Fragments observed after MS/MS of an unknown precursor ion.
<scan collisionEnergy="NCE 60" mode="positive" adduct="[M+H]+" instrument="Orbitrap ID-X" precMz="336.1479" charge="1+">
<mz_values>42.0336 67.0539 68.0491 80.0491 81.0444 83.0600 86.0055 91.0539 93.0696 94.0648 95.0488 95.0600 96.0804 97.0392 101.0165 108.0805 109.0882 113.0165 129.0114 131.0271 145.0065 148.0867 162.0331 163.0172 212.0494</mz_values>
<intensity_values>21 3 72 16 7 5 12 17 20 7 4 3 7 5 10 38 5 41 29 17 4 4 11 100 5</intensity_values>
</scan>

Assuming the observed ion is [M+H]+, M is 336.1479 - 1.0073 = 335.1406 Da.
With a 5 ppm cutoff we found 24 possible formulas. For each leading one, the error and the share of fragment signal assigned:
C10H22ClN9S -0.3 ppm, 68%
C14H23ClFN3O3 -1.7 ppm, 58%
C15H21N5O2S -2.9 ppm, 75%
C15H18F5N3 -4.4 ppm, 53%
C13H20F3N5S +4.4 ppm, 62%
No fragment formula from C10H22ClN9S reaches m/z 145.0065, yet C15H21N5O2S explains it as C4H5N2O2S+.
Fragment-based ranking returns C15H21N5O2S; error = -2.9 ppm, RDBE = 8.
The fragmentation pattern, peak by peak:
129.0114 C4H5N2OS+, loss of C11H17N3O
108.0805 C7H10N+, loss of C8H12N4O2S
93.0696 C7H9+, loss of C8H13N5O2S
91.0539 C7H7+, loss of C8H15N5O2S
68.0491 C4H6N+, loss of C11H16N4O2S
Output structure Cc1cnn(C2CC3CCC(C2)N3S(=O)(=O)c2cn(C)cn2)c1, formula C15H21N5O2S.
